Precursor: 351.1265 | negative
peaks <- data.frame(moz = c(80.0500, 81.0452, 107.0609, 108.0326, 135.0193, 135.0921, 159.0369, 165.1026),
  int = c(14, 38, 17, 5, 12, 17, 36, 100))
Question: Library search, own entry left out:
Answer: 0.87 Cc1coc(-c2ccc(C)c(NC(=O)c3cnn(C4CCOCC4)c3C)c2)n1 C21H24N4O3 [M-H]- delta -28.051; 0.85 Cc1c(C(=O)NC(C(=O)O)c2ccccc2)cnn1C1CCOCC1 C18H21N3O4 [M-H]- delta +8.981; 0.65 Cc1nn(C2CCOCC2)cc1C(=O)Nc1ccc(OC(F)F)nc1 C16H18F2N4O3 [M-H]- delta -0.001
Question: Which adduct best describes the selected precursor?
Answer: [M-H]-
Question: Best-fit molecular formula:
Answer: C16H18F2N4O3
Question: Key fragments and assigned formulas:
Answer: 165.1026 C9H13N2O-, 135.0921 C8H11N2-, 81.0452 C4H5N2-
Question: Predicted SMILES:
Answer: Cc1c(C(=O)Nc2ccc(OC(F)F)nc2)cnn1C1CCOCC1
Question: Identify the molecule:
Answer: N-[6-(difluoromethoxy)pyridin-3-yl]-5-methyl-1-(oxan-4-yl)-1H-pyrazole-4-carboxamide
Question: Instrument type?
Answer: Orbitrap ID-X
Question: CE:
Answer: 45% (normalized)
